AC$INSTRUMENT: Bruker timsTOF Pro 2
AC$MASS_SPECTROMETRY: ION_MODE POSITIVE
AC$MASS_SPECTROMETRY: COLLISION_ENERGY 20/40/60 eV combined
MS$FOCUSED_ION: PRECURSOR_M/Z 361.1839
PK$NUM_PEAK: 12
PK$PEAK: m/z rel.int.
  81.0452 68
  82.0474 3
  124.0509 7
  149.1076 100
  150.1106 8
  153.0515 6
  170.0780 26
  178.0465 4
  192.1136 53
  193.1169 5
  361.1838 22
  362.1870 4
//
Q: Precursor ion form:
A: [M+H]+
Q: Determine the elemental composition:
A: C19H22F2N4O
Q: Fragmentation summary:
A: 192.1136 C10H14N3O+; 170.0780 C9H10F2N+; 149.1076 C9H13N2+; 124.0509 C5H6N3O+; 81.0452 C4H5N2+
Q: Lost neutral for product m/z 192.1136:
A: C9H9F2N
Q: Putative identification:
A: N-[(1-cyclopentyl-1H-pyrazol-3-yl)methyl]-5,7-difluoro-1,2,3,4-tetrahydroisoquinoline-2-carboxamide
Q: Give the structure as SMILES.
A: O=C(NCc1ccn(C2CCCC2)n1)N1CCc2c(F)cc(F)cc2C1
